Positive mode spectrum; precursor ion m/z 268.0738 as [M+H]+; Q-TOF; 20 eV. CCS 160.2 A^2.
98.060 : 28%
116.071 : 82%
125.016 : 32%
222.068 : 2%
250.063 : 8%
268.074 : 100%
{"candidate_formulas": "C13H14ClNO3 (+1.1 ppm), C12H14NO4P (+1.8 ppm), C11H16ClF2NS (+1.9 ppm), C9H15FNO5P (-2.5 ppm), C7H15ClN5O2P (+5.0 ppm); 27 CHNOPSFCl formulas within 10 ppm", "formula": "C13H14ClNO3", "precursor_ion": "C13H15ClNO3+", "fragments": "250.063 C13H13ClNO2+, 125.016 C7H6Cl+, 116.071 C5H10NO2+, 98.060 C5H8NO+", "diagnostic_ions": "125.016 = chlorobenzyl", "smiles": "O=C(O)C1CCN(C(=O)Cc2cccc(Cl)c2)C1"}
